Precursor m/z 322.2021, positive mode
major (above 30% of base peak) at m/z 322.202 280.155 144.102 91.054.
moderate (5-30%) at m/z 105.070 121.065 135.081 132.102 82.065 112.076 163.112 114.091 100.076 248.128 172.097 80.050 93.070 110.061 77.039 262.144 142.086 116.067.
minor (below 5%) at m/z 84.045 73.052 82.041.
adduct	[M+H]+
formula	C18H27NO4
neutral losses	C3H6 (propene) to 280.155
diagnostic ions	91.054 = benzyl/tropylium
smiles	COC1CC(CO)N(C(=O)COc2cc(C)ccc2C(C)C)C1
instrument	Bruker timsTOF Pro 2
collision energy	stepped 20/40/60 eV
ccs	181.7
